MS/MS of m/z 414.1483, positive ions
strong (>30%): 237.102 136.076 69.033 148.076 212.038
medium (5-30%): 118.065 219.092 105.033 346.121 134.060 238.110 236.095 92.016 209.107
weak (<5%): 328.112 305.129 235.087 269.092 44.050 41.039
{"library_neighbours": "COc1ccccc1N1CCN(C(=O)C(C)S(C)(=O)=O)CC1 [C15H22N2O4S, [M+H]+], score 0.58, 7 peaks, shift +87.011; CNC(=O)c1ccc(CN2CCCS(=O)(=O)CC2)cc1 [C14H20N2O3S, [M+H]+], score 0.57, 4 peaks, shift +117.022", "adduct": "[M+H]+", "formula": "C21H23N3O4S", "smiles": "O=S(=O)(c1ccc(C(=O)Nc2ccc3c(c2)N(C(=O)C2CC2)CC3)cc1)N(C)C", "instrument": "Orbitrap ID-X", "collision_energy": "NCE 60%"}
